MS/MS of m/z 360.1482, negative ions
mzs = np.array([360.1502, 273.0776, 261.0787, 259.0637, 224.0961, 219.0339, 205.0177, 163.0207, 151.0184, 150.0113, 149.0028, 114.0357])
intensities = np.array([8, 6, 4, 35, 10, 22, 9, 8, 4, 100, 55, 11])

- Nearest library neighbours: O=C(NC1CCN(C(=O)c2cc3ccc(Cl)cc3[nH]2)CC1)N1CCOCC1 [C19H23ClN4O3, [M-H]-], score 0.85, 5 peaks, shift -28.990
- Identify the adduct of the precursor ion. [M-H]-
- What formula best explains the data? C19H24ClN3O2
- Major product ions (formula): 273.0776 C15H14ClN2O-; 261.0787 C14H14ClN2O-; 259.0637 C14H12ClN2O-; 219.0339 C11H8ClN2O-; 205.0177 C10H6ClN2O-; 150.0113 C8H5ClN-; 149.0028 C8H4ClN-; 114.0357 C8H4N-
- Mass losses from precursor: C4H9NO (morpholine) to 273.0776
- Index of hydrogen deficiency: 9
- Contained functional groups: amide; tertiary amine; benzene ring; indole; piperidine; morpholine; aryl chloride
- Output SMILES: O=C(c1cc2ccc(Cl)cc2[nH]1)N1CCCC(CN2CCOCC2)C1
- MS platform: Bruker timsTOF Pro 2
- Which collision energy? 60 eV
- Collision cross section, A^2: 187.0
